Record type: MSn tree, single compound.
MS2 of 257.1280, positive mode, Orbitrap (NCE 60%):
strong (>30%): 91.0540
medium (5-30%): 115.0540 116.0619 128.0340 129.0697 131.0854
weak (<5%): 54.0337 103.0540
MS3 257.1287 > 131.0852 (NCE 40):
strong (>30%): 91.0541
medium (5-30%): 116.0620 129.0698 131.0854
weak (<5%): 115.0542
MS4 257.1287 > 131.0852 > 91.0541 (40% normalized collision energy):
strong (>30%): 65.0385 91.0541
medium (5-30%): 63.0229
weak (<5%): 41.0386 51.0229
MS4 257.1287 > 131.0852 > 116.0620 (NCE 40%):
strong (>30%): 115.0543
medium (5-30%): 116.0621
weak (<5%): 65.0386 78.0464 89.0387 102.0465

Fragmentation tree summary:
C15H17N2O2+ -(C5H6N2O2)-> C10H11+ -(C3H4)-> C7H7+
C15H17N2O2+ -(C5H6N2O2)-> C10H11+ -(CH3)-> C9H8+
1. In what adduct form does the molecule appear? [M+H]+
2. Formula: C15H16N2O2
3. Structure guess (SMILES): Cc1nc(C(=O)NC2CC(c3ccccc3)C2)co1
4. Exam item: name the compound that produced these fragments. 2-methyl-N-[(1r,3r)-3-phenylcyclobutyl]-1,3-oxazole-4-carboxamide
